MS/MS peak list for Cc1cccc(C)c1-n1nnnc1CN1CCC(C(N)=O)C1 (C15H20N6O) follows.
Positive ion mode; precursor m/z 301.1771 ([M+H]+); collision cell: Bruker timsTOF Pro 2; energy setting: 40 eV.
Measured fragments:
68.050/26 [C4H6N+] 70.066/137 [C4H8N+] 82.066/90 [C5H8N+] 98.060/577 [C5H8NO+] 110.060/25 [C6H8NO+] 127.087/1000 [C6H11N2O+]
CCS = 169.0
